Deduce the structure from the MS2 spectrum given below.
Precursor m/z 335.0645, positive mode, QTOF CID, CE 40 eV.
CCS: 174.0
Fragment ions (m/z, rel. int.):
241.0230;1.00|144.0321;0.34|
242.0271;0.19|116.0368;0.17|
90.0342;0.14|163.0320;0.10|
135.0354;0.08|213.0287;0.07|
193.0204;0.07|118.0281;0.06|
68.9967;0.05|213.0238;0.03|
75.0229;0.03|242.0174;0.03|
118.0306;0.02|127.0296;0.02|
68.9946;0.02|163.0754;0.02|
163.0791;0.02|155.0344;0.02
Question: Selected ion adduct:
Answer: [M+H]+
Question: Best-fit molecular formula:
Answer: C16H9F3N2O3
Question: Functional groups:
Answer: ester, benzene ring, trifluoromethyl
Question: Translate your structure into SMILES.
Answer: O=C(Oc1ccccc1)c1ccc(-c2noc(C(F)(F)F)n2)cc1
